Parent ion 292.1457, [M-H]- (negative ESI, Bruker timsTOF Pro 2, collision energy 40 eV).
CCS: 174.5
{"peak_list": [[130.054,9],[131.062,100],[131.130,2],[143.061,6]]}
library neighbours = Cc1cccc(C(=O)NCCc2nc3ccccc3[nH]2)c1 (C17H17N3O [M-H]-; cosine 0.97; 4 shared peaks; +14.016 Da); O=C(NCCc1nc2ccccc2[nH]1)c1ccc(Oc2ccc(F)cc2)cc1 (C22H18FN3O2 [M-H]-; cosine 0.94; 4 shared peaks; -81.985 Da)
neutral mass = 293.1528
candidate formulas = C10H21ClFN7 (-0.4 ppm), C18H19N3O (+0.6 ppm), C10H20F5N3O (+1.1 ppm), C17H24ClNO (-5.7 ppm), C12H21F2N3O3 (-7.2 ppm); 16 CHNOPSFCl formulas within 10 ppm
formula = C18H19N3O
fragments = 143.061 C9H7N2-, 131.062 C8H7N2-, 130.054 C8H6N2-
smiles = Cc1ccc(C)c(C(=O)NCCc2nc3ccccc3[nH]2)c1
